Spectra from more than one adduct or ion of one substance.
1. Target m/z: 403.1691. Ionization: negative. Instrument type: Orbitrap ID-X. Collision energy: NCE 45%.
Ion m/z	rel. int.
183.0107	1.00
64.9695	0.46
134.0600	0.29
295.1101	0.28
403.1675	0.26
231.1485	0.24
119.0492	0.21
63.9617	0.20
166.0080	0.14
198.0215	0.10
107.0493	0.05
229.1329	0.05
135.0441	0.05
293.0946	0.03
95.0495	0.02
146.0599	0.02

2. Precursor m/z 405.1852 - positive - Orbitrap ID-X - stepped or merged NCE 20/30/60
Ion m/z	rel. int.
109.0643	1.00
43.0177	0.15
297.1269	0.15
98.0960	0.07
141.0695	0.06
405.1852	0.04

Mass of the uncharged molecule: 404.1764 from 403.1691 as [M-H]-, 404.1779 from 405.1852 as [M+H]+.
FORMULA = C21H28N2O4S
FRAGMENTS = from the [M-H]- precursor, 183.0107 C8H7O3S-, 134.0600 C8H8NO-, 119.0492 C8H7O-, 64.9695 HO2S-, 63.9617 O2S-
SMILES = CC(=O)c1cccc(S(=O)(=O)NCC2CCN(Cc3cc(C)oc3C)CC2)c1
